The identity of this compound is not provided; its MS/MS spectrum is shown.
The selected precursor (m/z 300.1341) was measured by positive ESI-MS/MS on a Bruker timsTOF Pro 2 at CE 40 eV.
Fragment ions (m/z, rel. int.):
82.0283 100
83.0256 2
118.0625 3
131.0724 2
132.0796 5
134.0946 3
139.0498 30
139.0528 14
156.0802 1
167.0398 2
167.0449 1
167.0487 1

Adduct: [M+H]+
Formula: C16H17N3O3
Smiles: CC1Cc2ccccc2N1C(=O)Cn1ccc(=O)n(C)c1=O
